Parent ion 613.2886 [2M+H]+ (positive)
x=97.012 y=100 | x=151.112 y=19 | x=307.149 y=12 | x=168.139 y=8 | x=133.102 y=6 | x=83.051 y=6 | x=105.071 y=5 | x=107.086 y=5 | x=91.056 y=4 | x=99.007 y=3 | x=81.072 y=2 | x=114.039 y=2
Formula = C16H22N2O2S
Fragments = 168.139 C10H18NO+; 151.112 C10H15O+; 133.102 C10H13+; 107.086 C8H11+; 105.071 C8H9+; 97.012 C5H5S+; 83.051 C5H7O+
Groups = urea, thiophene
Name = 3-{4-oxaspiro[bicyclo[3.2.0]heptane-6,1'-cyclopentan]-7-yl}-1-[(thiophen-2-yl)methyl]urea
Smiles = O=C(NCc1cccs1)NC1C2CCOC2C12CCCC2
Instrument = Bruker timsTOF Pro 2
Collision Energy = 60 eV
Ccs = 247.4
